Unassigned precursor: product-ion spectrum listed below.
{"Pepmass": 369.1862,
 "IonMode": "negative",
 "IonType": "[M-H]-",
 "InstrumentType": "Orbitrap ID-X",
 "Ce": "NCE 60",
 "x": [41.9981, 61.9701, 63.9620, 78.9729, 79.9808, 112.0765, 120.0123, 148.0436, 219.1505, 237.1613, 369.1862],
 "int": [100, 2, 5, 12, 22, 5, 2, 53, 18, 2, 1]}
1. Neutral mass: 370.1926
2. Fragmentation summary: 219.1505 C13H19N2O-; 148.0436 C5H10NO2S-; 79.9808 H2NO2S-; 78.9729 HNO2S-; 41.9981 CNO-
3. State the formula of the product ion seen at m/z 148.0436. C5H10NO2S-
4. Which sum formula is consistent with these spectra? C18H30N2O4S
5. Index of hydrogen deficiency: 5
6. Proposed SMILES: O=C(NC1CCC(C(=O)NS(=O)(=O)CC2CCC2)CC1)C1CCCC1
